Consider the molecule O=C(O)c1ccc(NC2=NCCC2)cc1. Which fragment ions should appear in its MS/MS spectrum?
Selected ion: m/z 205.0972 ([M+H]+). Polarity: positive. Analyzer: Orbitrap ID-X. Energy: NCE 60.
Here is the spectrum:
peakList <- data.frame(moz = c(65.0385, 68.0494, 188.0706, 143.0730, 159.0916, 115.0542, 144.0807, 117.0698, 95.0491, 205.0971, 91.0541, 41.0386),
  intensity = c(100.0, 47.2, 40.1, 32.2, 29.4, 22.2, 20.6, 18.8, 18.6, 16.7, 15.3, 11.7))
